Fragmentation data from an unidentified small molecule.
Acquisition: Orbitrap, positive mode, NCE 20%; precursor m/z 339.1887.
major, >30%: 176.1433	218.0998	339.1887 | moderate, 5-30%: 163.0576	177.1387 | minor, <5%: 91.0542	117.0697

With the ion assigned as [M+H]+, the free molecule has mass 339.1887 - 1.0073 = 338.1814.
Formula: C21H26N2S, -0.7 ppm, RDBE 10 (one of 15 candidates at 5 ppm).
Fragment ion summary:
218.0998 C13H16NS+, loss of C8H11N
176.1433 C12H18N+, loss of C9H9NS
91.0542 C7H7+, loss of C14H20N2S; benzyl/tropylium
Substructures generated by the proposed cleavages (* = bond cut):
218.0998 *C(=S)N1CCC(Cc2ccccc2)CC1
176.1433 *N1CCC(Cc2ccccc2)CC1
91.0542 *Cc1ccccc1
Solution: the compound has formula C21H26N2S and SMILES Cc1cc(C)cc(NC(=S)N2CCC(Cc3ccccc3)CC2)c1.
